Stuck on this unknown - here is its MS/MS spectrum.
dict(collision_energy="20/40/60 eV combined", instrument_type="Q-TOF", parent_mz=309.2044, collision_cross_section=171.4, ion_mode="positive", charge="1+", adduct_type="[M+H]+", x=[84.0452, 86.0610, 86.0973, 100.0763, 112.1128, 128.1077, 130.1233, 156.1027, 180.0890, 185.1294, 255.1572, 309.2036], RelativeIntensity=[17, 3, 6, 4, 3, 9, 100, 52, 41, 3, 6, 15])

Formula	C14H24N6O2
Groups	urea
Smiles	CCC1CN(C(=O)NCc2nnnn2CC2CC2)CCCO1
